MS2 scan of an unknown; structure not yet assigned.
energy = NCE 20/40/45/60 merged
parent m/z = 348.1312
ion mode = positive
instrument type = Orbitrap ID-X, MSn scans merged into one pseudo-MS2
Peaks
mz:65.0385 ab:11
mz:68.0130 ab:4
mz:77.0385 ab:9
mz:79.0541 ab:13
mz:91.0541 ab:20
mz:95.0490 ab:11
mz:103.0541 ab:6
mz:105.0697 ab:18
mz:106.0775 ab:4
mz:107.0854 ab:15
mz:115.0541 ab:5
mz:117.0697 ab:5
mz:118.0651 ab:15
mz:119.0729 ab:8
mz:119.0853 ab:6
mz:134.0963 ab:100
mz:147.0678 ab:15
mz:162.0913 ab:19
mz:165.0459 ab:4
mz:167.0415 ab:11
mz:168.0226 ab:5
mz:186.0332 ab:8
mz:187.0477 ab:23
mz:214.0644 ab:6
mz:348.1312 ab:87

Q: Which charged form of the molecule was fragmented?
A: [M+H]+
Q: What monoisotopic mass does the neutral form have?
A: 347.1245
Q: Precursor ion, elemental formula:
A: C18H17F3N3O+
Q: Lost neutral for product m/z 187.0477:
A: C10H11NO
Q: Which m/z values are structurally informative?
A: 77.0385 = phenyl
Q: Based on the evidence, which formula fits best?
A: C18H16F3N3O
Q: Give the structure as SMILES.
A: Cc1cc(C)cc(NC(=O)Cn2c(C(F)(F)F)nc3ccccc32)c1
